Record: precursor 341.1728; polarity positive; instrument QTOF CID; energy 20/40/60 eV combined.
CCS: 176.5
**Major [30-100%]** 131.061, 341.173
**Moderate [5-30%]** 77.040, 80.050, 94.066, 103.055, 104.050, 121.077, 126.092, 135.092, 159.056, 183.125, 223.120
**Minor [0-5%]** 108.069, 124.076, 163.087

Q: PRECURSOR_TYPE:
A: [M+H]+
Q: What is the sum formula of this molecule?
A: C17H20N6O2
Q: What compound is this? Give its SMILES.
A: COC1CN(C(=O)Cn2cc3ccccc3n2)CC1c1cn(C)nn1
